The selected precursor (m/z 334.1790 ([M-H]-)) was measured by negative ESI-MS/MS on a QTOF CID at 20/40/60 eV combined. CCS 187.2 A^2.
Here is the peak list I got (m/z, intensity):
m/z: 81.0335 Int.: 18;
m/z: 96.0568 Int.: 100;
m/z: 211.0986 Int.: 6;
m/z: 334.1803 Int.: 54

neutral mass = 335.1858
formula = C18H21N7
rdbe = 12
groups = aniline nitrogen; pyridine; pyrimidine
smiles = CCc1nncn1CCNc1nc(-c2cccnc2)nc2c1CCC2
